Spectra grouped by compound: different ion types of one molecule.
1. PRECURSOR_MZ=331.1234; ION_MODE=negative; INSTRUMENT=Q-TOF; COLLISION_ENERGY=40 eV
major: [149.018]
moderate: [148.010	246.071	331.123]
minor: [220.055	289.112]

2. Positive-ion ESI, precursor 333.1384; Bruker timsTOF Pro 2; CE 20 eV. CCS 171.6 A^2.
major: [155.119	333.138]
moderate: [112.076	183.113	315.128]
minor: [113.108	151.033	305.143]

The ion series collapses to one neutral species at 332.1307 from 331.1234 as [M-H]-; 332.1311 from 333.1384 as [M+H]+.
{"formula": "C16H20N4O2S", "fragments": "from the [M-H]- precursor, 289.112 C14H17N4OS-, 246.071 C12H12N3OS-, 149.018 C7H5N2S-, 148.010 C7H4N2S-", "smiles": "N1(C)CCN(C(C)C(=O)Nc2nc3ccccc3s2)CCC1=O", "name": "N-(1,3-benzothiazol-2-yl)-2-(4-methyl-5-oxo-1,4-diazepan-1-yl)propanamide"}
